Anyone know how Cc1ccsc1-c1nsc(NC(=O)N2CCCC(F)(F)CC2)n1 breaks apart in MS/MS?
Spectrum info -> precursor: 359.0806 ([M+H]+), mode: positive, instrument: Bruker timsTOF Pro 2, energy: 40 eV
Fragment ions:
79.055   2
97.011   3
99.061   7 <C6H8F+>
124.023   5
142.067   9
162.073   8 <C7H10F2NO+>
223.995   100 <C8H6N3OS2+>
Collision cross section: 181.7
